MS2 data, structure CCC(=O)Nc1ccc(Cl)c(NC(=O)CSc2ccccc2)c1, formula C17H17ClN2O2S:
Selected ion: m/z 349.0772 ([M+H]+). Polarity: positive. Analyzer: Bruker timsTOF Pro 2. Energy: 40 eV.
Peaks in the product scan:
| mass | int | assignment |
| ---: | ---: | ---: |
| 143.0376 | 1.00 | C6H8ClN2+ |
| 123.0269 | 0.68 | C7H7S+ |
| 199.0639 | 0.31 | C9H12ClN2O+ |
| 108.0687 | 0.24 |  |
| 155.0380 | 0.05 | C7H8ClN2+ |
| 144.0215 | 0.05 |  |
| 181.0533 | 0.03 | C9H10ClN2+ |
| 107.0610 | 0.03 | C6H7N2+ |
